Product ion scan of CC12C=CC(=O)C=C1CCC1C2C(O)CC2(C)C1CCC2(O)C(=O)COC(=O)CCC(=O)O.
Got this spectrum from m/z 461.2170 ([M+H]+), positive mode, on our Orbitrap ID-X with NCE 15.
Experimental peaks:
- above 30% of base peak: 307.170; 147.081; 289.160; 325.180; 279.176
- 5-30%: 265.160; 101.023; 173.096; 443.207; 237.128; 267.175
